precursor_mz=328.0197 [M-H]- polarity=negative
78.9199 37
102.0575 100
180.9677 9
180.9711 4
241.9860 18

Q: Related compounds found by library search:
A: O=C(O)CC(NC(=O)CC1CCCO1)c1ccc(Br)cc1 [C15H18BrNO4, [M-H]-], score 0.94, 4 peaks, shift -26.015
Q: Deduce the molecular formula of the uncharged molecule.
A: C13H16BrNO4
Q: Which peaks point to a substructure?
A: 78.9199 = bromide
Q: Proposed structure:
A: COCCC(=O)NC(CC(=O)O)c1ccc(Br)cc1
Q: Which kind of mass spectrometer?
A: Bruker timsTOF Pro 2
Q: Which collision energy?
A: 40 eV
Q: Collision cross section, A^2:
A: 171.8
